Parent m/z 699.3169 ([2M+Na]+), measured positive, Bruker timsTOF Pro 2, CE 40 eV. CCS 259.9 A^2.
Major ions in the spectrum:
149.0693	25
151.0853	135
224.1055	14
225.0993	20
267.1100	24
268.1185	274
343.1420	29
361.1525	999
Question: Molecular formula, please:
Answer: C20H22N2O3
Question: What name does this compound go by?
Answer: 1-(2-phenoxy-2-phenylacetyl)piperidine-3-carboxamide
Question: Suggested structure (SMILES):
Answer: NC(=O)C1CCCN(C(=O)C(Oc2ccccc2)c2ccccc2)C1
